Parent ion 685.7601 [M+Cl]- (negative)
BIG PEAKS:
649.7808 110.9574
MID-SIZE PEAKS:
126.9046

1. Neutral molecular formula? C15H12I3NO4
2. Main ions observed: 649.7808 C15H11I3NO4-, 126.9046 I-
3. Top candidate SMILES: c1c(CC(N)C(=O)O)cc(I)c(Oc2ccc(O)c(I)c2)c1I
4. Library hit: liothyronine
5. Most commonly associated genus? Homo
6. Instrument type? Orbitrap ID-X
7. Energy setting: 15% (normalized)
